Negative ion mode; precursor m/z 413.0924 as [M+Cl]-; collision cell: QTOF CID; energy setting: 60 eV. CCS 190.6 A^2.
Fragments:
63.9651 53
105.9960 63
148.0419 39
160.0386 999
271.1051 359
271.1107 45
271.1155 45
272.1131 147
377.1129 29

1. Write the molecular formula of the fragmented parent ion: C16H21ClF3N2O3S-
2. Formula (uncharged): C16H21F3N2O3S
3. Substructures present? amide, sulfonamide, benzene ring, piperidine, trifluoromethyl
4. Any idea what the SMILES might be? CCCS(=O)(=O)N1CCCC(C(=O)Nc2cccc(C(F)(F)F)c2)C1
